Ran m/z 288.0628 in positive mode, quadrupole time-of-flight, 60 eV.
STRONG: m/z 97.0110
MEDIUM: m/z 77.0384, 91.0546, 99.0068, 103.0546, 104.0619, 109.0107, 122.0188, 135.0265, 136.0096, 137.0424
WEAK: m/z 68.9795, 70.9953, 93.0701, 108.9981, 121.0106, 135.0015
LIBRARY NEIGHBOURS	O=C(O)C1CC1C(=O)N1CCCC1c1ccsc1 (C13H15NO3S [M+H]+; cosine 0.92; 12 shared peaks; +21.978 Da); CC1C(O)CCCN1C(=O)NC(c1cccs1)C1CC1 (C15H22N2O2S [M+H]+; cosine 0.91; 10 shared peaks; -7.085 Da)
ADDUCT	[M+H]+
FORMULA	C14H13N3S2
SMILES	c1csc(C(Nc2ncnc3sccc23)C2CC2)c1
